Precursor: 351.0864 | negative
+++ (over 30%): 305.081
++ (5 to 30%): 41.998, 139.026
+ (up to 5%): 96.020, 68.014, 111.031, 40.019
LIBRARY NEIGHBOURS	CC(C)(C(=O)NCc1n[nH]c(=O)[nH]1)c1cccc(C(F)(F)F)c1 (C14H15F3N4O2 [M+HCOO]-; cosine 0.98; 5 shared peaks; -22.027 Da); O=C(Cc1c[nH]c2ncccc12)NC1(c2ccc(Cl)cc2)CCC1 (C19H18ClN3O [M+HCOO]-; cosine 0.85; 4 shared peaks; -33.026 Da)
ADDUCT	[M+HCOO]-
CANDIDATE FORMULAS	C13H15N4O3P (+0.1 ppm), C14H15ClN4O2 (-0.5 ppm), C11H16ClFN4O3 (-4.2 ppm); 33 CHNOPSFCl formulas within 5 ppm
FORMULA	C14H15ClN4O2
FRAGMENTS	305.081 C14H14ClN4O2-; 139.026 C4H3N4O2-; 41.998 CNO-
NEUTRAL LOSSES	CH2O2 (formic acid from the adduct) to 305.081
DIAGNOSTIC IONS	41.998 = cyanate
SMILES	O=C(NCc1n[nH]c(=O)[nH]1)C1(c2cccc(Cl)c2)CCC1
INSTRUMENT	Orbitrap ID-X
COLLISION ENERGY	stepped or merged NCE 15/20/60
